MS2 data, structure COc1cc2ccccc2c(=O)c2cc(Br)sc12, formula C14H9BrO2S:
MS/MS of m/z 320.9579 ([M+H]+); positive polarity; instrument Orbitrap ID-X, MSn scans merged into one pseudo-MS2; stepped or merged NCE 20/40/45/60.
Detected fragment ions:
strong (>30%): 171.0264 214.0448 199.0213 182.0185 242.0397 320.9577 288.9318 138.0465
medium (5-30%): 184.0342 137.0386 277.9396 185.0421 127.0542 152.0621 145.0648
